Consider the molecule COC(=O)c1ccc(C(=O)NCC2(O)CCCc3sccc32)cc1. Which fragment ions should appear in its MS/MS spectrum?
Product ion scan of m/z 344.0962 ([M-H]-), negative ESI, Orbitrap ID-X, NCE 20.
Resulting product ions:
#Product m/z	rel_int %
344.095	100
164.071	46
326.085	21
192.066	16
120.045	12
121.029	6
149.060	6
234.076	4
